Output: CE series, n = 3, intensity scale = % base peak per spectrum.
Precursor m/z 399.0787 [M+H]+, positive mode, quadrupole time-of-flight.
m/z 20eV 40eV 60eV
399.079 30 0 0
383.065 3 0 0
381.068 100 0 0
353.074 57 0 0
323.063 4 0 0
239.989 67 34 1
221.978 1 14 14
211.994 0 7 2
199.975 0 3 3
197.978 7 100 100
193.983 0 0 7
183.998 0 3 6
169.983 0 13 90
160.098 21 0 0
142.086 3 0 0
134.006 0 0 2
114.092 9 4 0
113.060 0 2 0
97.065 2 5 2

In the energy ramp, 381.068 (C17H18ClN2O4S+) starts as the base peak and 197.978 (C8H5ClNOS+) ends as it.
1. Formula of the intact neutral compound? C17H19ClN2O5S
2. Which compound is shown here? 4-{[2-(6-chloro-3-oxo-3,4-dihydro-2H-1,4-benzothiazin-2-yl)acetamido]methyl}oxane-4-carboxylic acid
3. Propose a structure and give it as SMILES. O=C(CC1Sc2ccc(Cl)cc2NC1=O)NCC1(C(=O)O)CCOCC1
